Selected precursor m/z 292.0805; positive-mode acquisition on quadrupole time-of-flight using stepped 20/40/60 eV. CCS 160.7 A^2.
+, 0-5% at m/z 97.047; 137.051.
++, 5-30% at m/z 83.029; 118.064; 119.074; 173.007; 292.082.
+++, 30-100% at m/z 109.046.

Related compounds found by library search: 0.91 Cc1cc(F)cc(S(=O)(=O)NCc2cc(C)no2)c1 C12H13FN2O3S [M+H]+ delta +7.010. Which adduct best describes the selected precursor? [M+H-NH3]+. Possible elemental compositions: C15H17FN2O2S (+1.0 ppm), C12H18F2N2O3S (-2.7 ppm), C14H22ClFO2S (-5.0 ppm), C15H20N2OS2 (-6.3 ppm); 53 CHNOPSFCl formulas within 10 ppm. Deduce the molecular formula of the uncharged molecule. C15H17FN2O2S. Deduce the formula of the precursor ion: C15H15FNO2S+. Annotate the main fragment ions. 173.007 C7H6FO2S+; 118.064 C8H8N+; 109.046 C7H6F+. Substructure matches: primary amine; sulfonamide; benzene ring; aryl fluoride. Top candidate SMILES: Cc1c(F)cccc1S(=O)(=O)NCC(N)c1ccccc1.
